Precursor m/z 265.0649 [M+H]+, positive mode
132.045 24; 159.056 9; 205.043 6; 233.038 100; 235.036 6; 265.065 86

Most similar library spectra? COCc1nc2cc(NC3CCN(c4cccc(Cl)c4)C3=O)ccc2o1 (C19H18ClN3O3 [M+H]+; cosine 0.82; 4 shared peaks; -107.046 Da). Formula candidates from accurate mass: C20H8O (+0.4 ppm), C12H12N2O3S (+2.9 ppm), C9H10F2N2O5 (+7.0 ppm); 41 CHNOPSFCl formulas within 10 ppm. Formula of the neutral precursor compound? C12H12N2O3S. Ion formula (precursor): C12H13N2O3S+. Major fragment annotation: 233.038 C11H9N2O2S+; 205.043 C10H9N2OS+; 159.056 C9H7N2O+. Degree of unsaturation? 8. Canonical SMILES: COC(=O)CSc1nc2ccccc2c(=O)n1C. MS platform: Bruker timsTOF Pro 2. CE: 20 eV. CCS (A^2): 152.1.
